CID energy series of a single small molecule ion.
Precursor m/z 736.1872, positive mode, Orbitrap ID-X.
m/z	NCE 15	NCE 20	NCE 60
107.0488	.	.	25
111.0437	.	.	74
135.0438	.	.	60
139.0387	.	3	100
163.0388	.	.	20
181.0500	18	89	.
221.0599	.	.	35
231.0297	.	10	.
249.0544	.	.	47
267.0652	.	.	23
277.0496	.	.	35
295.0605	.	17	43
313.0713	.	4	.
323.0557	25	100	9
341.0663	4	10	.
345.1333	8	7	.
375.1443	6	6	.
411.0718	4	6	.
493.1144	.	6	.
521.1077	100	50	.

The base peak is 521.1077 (C27H21O11+) when the collision energy is low and 139.0387 (C7H7O3+) when it is high.
{"adduct": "[M+NH4]+", "fragments": "521.1077 C27H21O11+; 323.0557 C18H11O6+; 295.0605 C17H11O5+; 277.0496 C17H9O4+; 267.0652 C16H11O4+; 249.0544 C16H9O3+; 231.0297 C12H7O5+; 221.0599 C15H9O2+", "formula": "C36H30O16", "smiles": "C(c1ccc(O)c(O)c1)C(OC(=O)C1c2c(C=CC(=O)OC(Cc3ccc(O)c(O)c3)C(=O)O)ccc(O)c2OC1c1ccc(O)c(O)c1)C(=O)O", "name": "Salvianolic acid B"}
